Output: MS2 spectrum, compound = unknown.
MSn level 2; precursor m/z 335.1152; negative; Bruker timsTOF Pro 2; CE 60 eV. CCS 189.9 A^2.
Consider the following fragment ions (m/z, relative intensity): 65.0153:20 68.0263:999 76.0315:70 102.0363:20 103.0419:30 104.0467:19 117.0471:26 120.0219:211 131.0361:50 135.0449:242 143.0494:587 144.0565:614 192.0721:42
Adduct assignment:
[M-H]-
Elemental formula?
C18H16N4O3
2D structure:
COC(=O)c1ccc(CNC(=O)c2ccc(-n3cncn3)cc2)cc1
